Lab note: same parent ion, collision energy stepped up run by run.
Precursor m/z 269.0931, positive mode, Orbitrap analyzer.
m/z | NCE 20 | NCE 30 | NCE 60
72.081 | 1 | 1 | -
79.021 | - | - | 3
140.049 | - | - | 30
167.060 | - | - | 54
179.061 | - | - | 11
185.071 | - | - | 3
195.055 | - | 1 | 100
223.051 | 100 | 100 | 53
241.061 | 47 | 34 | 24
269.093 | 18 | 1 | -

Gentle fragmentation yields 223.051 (C13H7N2O2+) as the main ion, while stronger fragmentation makes 195.055 (C12H7N2O+) the main ion.
adduct: [M+H]+
formula: C15H12N2O3
smiles: CCOC(=O)c1c[nH]c2c(ccc3cccnc32)c1=O
